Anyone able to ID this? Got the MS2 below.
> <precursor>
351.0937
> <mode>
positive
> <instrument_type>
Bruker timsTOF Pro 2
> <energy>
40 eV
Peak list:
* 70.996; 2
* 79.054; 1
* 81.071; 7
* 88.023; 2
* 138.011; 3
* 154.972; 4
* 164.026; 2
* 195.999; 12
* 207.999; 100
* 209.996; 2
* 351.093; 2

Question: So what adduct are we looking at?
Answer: [M+H]+
Question: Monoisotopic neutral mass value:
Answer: 350.0856
Question: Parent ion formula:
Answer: C17H20ClN2O2S+
Question: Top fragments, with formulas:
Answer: 207.999 C10H7ClNS+; 195.999 C9H7ClNS+; 81.071 C6H9+
Question: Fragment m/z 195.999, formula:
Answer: C9H7ClNS+
Question: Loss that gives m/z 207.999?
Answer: C7H13NO2
Question: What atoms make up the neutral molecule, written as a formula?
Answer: C17H19ClN2O2S
Question: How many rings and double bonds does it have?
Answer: 9
Question: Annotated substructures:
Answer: amide; alcohol; benzene ring; thiazole; aryl chloride
Question: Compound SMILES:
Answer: O=C(NCc1cnc(-c2ccc(Cl)cc2)s1)C1CCC(O)CC1
